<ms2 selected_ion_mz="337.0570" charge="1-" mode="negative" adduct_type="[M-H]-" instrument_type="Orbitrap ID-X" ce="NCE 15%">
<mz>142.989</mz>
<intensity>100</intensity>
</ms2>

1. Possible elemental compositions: C13H14ClF3N2O3 (-0.7 ppm), C8H20ClN2O8P (-0.9 ppm), C9H15F4N2O5P (-3.5 ppm); 51 CHNOPSFCl formulas within 5 ppm
2. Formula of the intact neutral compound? C13H14ClF3N2O3
3. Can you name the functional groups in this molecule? urea; benzene ring; trifluoromethyl; aryl chloride
4. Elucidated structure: CCC(C)NC(=O)NC1(C(F)(F)F)Oc2ccc(Cl)cc2O1
5. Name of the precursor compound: N-(sec-butyl)-N'-[5-chloro-2-(trifluoromethyl)-1,3-benzodioxol-2-yl]urea
